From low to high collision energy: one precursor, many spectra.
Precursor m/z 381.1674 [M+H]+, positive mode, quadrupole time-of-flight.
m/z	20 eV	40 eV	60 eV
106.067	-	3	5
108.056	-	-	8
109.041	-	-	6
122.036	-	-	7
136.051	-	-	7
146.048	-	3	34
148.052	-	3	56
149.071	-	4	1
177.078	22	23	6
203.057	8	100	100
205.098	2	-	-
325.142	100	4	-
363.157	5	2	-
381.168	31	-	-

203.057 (C9H7N4O2+) becomes the base peak at high energy, while 325.142 (C16H17N6O2+) holds that role at low energy.
fragments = 325.142 C16H17N6O2+; 203.057 C9H7N4O2+; 177.078 C8H9N4O+
formula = C19H20N6O3
name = 5-methyl-N-(2-methyl-5-propanamidophenyl)-1-(6-oxo-1,6-dihydropyridazin-3-yl)-1H-pyrazole-4-carboxamide
smiles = CCC(=O)Nc1ccc(C)c(NC(=O)c2cnn(-c3ccc(=O)[nH]n3)c2C)c1
